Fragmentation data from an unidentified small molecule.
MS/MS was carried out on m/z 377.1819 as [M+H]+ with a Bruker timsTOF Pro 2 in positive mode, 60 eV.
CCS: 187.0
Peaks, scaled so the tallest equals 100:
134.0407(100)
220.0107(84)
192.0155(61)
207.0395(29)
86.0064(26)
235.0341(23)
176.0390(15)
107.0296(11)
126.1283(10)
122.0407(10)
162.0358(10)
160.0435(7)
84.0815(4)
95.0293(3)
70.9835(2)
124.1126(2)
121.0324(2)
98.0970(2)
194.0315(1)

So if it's [M+H]+, the molecule itself is 377.1819 - 1.0073 = 376.1746 Da.
Formula: C19H25FN4OS, +3.5 ppm, RDBE 9 (one of 84 candidates at 10 ppm).
Main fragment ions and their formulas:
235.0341 C11H8FN2OS+, loss of C8H18N2
220.0107 C10H5FN2OS+, loss of C9H21N2
207.0395 C10H8FN2S+, loss of C9H18N2O
192.0155 C9H5FN2S+, loss of C10H21N2O
160.0435 C9H5FN2+, loss of C10H21N2OS
126.1283 C8H16N+, loss of C11H10FN3OS
84.0815 C5H10N+, loss of C14H16FN3OS; tetrahydropyridinium (piperidine type)
Here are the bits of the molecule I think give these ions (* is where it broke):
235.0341 *C(=O)c1cnc(SC)n1-c1ccc(F)cc1
220.0107 *Sc1ncc(C(*)=O)n1-c1ccc(F)cc1
207.0395 *c1cnc(SC)n1-c1ccc(F)cc1
192.0155 *Sc1ncc(*)n1-c1ccc(F)cc1
These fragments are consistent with 1-(4-fluorophenyl)-2-(methylsulfanyl)-N-(1-propylpiperidin-4-yl)-1H-imidazole-5-carboxamide, C19H25FN4OS (C(CC)N1CCC(NC(=O)c2cnc(SC)n2-c2ccc(F)cc2)CC1).
